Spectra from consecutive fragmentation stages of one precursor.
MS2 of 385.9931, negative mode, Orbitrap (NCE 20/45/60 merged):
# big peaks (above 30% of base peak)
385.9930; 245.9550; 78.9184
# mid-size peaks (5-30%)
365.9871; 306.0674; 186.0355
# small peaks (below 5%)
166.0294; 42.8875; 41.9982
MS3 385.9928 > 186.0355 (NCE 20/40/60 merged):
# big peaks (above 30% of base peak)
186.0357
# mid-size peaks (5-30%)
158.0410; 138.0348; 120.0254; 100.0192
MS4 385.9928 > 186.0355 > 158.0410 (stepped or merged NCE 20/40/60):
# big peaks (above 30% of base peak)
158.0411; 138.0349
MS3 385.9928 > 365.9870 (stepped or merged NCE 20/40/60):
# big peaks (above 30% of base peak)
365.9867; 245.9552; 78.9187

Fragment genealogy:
C17H10BrFN3O2- -(FH)-> C17H9BrN3O2-
1. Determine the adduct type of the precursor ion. [M-H]-
2. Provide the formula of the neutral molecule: C17H11BrFN3O2
3. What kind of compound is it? Organooxygen compounds / Carbonyl compounds
4. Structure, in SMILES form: O=C(Nc1cccnc1)c1cc(C(=O)c2c(F)cccc2Br)c[nH]1
5. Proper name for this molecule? ERK5-IN-2
